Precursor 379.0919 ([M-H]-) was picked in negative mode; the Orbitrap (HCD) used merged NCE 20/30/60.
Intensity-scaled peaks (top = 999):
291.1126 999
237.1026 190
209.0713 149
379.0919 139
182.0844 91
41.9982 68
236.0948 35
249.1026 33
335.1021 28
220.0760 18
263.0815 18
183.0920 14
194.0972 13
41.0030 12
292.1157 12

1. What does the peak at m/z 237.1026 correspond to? C15H13N2O-
2. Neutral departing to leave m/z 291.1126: C2O4
3. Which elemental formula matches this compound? C20H16N2O6
4. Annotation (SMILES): c1(-c2ccc(NC(=O)C=CC(=O)O)cc2)ccc(NC(=O)C=CC(=O)O)cc1
